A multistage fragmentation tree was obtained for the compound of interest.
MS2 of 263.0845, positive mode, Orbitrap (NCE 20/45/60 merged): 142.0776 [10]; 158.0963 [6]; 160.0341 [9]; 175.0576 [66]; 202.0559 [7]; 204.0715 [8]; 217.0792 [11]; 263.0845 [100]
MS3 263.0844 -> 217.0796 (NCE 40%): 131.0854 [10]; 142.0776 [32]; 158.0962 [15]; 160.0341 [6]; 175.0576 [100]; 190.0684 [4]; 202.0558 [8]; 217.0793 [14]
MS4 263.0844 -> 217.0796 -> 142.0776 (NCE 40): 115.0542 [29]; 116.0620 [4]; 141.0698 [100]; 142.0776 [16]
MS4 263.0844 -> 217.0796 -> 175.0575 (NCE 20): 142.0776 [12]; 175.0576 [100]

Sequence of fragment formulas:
C13H15N2O2S+ -(CH2O2)-> C12H13N2S+ -(CH2N2)-> C11H11S+
Which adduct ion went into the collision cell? [M+H]+. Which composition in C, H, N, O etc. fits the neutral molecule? C13H14N2O2S. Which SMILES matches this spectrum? Cc1ccc(-c2nc(N)sc2CC(=O)O)cc1C.
